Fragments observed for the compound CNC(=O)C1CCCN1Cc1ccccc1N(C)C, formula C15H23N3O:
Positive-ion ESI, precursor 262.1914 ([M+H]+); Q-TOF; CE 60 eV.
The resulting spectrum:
#mass, norm. int., ion
65.039, 4, C5H5+
77.039, 4, C6H5+
91.055, 67, C7H7+
115.054, 2, C9H7+
117.057, 4, C8H7N+
118.066, 100, C8H8N+
134.097, 21, C9H12N+
Ion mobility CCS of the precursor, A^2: 157.7
